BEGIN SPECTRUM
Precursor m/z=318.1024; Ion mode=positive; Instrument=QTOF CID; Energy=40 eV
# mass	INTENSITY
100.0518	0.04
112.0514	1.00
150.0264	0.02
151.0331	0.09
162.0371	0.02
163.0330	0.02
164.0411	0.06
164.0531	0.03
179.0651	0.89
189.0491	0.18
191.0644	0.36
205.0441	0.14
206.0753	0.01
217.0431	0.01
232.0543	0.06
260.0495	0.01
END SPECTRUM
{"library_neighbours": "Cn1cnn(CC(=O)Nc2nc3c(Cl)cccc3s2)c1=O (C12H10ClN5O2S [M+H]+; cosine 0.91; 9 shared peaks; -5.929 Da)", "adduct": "[M+H]+", "candidate_formulas": "C9H18F3N5S2 (-1.4 ppm), C14H15N5O2S (+1.5 ppm), C10H17F2NO8 (+9.1 ppm); 55 CHNOPSFCl formulas within 10 ppm", "formula": "C14H15N5O2S", "fragments": "205.0441 C10H9N2OS+; 191.0644 C10H11N2S+; 189.0491 C10H9N2S+; 179.0651 C9H11N2S+; 112.0514 C4H6N3O+", "smiles": "CCc1ccc2nc(NC(=O)Cn3ncn(C)c3=O)sc2c1", "name": "N-(6-ethyl-1,3-benzothiazol-2-yl)-2-(4-methyl-5-oxo-4,5-dihydro-1H-1,2,4-triazol-1-yl)acetamide"}
